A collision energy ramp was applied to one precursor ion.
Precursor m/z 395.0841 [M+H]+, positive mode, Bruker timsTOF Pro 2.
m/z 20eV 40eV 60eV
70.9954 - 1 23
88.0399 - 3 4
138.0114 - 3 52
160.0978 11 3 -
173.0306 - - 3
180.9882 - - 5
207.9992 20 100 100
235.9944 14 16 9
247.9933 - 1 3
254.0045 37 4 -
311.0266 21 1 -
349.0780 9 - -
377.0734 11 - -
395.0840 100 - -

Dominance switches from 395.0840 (C18H20ClN2O4S+) to 207.9992 (C10H7ClNS+) across the collision energy range.
Formula:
C18H19ClN2O4S
Give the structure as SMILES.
O=C(O)CN(C(=O)Cc1csc(-c2ccccc2Cl)n1)C1CCOCC1
